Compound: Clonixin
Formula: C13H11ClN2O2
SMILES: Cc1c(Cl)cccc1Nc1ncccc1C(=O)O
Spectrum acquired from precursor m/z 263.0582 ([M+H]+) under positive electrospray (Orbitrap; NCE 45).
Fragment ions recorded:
LARGE (>30%): 210.0786 245.0473
MEDIUM (5-30%): 125.0151 181.0760 209.0709 230.0241
SMALL (<5%): 182.0838
